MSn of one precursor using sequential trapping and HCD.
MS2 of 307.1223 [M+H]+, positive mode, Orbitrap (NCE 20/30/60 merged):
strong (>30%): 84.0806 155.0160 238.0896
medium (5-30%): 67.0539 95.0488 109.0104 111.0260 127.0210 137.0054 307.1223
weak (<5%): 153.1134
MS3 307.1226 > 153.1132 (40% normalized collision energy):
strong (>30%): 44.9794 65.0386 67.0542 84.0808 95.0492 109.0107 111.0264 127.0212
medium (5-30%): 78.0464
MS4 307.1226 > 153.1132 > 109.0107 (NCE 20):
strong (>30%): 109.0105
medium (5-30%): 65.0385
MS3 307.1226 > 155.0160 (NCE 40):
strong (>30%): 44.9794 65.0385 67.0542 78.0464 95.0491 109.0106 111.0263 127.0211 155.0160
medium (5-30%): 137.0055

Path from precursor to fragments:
C14H19N4O2S+ -(C7H6O2S)-> C7H13N4+
C14H19N4O2S+ -(C7H12N4)-> C7H7O2S+
formula: C14H18N4O2S
smiles: c1ncn(C2CCCN(Cc3cc(C(=O)O)sc3C)C2)n1
